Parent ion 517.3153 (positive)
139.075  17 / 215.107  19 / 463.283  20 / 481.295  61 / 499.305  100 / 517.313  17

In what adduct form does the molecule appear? [M+H]+. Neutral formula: C30H44O7. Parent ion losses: H2O (water) to 499.305, H4O2 (two waters) to 481.295. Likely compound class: Lipids and lipid-like molecules > Prenol lipids. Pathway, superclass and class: Terpenoids; Triterpenoids. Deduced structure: CC(CC(=O)CC(C)C1CC(=O)C2(C)C3=C(C(=O)CC12C)C1(C)CCC(O)C(C)(C)C1CC3O)C(=O)O. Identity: Ganoderic acid B. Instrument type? Orbitrap ID-X. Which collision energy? merged NCE 15/20/60.
